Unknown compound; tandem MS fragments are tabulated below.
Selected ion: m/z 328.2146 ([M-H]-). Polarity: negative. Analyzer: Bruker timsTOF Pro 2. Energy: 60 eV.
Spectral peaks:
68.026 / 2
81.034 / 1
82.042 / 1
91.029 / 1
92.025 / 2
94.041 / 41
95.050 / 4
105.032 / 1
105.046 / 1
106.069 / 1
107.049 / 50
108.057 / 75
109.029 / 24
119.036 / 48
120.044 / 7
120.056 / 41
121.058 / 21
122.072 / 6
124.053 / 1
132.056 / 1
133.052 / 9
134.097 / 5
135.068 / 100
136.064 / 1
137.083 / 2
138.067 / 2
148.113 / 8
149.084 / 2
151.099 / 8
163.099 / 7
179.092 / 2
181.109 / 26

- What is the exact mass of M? 329.2216
- Suggest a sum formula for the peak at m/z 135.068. C6H7N4-
- Loss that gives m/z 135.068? C12H19NO
- What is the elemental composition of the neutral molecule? C18H27N5O
- RDB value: 8
- Identify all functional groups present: tertiary amine, pyridine
- Write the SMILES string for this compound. Cc1nc(C(C)C)ccc1CN(C)CC1OCCC1c1ncn[nH]1
